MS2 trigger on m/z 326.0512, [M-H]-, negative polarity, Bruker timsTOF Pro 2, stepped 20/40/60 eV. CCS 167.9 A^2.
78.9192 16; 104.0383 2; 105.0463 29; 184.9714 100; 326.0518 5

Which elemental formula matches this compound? C13H18BrN3O2. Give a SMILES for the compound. COCC1(NC(=O)Nc2ccnc(C)c2Br)CCC1.
